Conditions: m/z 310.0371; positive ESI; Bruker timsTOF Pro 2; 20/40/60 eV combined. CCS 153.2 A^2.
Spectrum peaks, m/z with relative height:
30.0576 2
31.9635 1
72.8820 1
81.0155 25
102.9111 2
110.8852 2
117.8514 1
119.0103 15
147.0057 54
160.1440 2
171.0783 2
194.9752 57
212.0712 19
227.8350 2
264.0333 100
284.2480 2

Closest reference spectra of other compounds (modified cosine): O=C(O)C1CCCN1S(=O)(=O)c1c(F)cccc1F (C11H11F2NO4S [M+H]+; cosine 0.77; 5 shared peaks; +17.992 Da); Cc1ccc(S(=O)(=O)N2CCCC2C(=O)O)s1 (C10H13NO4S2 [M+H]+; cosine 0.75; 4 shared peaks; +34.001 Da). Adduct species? [M+H]+. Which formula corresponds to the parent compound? C11H10F3NO4S. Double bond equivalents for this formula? 6. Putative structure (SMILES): O=C(O)C1CCN(S(=O)(=O)c2ccc(F)c(F)c2F)C1. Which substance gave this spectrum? 1-(2,3,4-trifluorobenzenesulfonyl)pyrrolidine-3-carboxylic acid.
